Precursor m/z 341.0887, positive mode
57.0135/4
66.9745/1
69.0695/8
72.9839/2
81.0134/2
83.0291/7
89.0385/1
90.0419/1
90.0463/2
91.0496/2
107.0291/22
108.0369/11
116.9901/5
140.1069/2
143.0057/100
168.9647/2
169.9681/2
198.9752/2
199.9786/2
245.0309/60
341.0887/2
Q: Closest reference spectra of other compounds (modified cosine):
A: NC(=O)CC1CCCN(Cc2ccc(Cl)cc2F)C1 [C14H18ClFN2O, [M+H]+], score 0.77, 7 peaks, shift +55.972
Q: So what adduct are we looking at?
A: [M+H]+
Q: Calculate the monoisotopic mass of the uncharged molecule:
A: 340.0812
Q: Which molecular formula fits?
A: C16H18ClFN2OS
Q: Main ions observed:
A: 245.0309 C10H11ClFN2S+; 143.0057 C7H5ClF+; 108.0369 C7H5F+; 107.0291 C7H4F+; 69.0695 C5H9+
Q: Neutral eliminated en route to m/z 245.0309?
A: C6H8O
Q: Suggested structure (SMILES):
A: O=C(C1CCCC1)N1CCN=C1SCc1c(F)cccc1Cl
Q: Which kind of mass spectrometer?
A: Orbitrap ID-X, MSn scans merged into one pseudo-MS2
Q: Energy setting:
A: merged NCE 20/30/40/60
